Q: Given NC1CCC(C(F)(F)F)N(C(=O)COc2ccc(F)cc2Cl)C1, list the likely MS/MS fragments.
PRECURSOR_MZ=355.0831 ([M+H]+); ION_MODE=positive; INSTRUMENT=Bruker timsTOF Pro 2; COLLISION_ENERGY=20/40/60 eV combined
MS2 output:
**above 30% of base peak** 159.0014; 338.0572; 152.0689; 310.0623; 128.9907
**5-30%** 95.0297; 131.0066; 355.0840; 164.0687; 156.9973; 193.0717; 111.0002
CCS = 170.3
